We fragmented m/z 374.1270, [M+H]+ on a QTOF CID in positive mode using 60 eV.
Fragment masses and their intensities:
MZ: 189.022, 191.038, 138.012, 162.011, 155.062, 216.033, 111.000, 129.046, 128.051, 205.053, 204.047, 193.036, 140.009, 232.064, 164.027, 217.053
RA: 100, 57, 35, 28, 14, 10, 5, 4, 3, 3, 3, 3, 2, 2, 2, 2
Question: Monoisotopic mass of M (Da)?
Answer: 373.1193
Question: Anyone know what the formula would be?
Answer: C19H20ClN3O3
Question: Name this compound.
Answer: 4-[2-(4-chlorophenyl)pyrimidine-4-carbonyl]-1,9-dioxa-4-azaspiro[5.5]undecane
Question: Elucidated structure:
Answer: O=C(c1ccnc(-c2ccc(Cl)cc2)n1)N1CCOC2(CCOCC2)C1
